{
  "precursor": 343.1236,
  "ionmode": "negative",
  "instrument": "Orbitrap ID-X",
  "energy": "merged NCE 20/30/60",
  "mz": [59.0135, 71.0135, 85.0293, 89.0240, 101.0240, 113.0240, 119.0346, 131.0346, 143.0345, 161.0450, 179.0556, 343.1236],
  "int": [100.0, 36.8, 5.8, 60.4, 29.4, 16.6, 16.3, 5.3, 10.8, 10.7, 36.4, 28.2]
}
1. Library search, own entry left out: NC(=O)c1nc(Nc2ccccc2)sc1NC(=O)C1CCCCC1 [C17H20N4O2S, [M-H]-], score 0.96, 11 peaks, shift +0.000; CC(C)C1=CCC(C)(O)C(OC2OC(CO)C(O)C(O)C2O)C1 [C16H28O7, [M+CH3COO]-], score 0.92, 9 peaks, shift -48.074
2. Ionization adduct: [M-H]-
3. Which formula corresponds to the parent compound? C12H24O11
4. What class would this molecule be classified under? Fatty acyl glycosides
5. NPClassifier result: Carbohydrates > Saccharides
6. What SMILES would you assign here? C1(CO)OC(OC(C(O)CO)C(O)C(O)CO)C(O)C(O)C1O
